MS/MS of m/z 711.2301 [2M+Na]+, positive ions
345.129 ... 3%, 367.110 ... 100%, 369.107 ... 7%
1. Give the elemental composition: C18H20N2O3S
2. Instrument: Bruker timsTOF Pro 2
3. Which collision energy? 40 eV
4. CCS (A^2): 260.8
